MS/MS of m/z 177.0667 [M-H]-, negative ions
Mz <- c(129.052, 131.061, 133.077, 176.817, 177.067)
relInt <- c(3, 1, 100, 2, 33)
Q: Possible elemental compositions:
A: C9H10N2O2 (-1.4 ppm), C4H11ClN6 (+3.4 ppm)
Q: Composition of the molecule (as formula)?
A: C9H10N2O2
Q: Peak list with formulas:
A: 133.077 C8H9N2-
Q: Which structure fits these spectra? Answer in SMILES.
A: Nc1ncc2c(c1C(=O)O)CCC2
Q: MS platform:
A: Orbitrap ID-X
Q: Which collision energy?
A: NCE 20
